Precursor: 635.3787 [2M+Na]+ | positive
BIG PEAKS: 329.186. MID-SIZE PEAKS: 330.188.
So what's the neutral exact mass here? 306.1943. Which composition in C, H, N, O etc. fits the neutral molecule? C17H26N2O3. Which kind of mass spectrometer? Bruker timsTOF Pro 2. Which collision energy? stepped 20/40/60 eV. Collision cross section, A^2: 268.5.
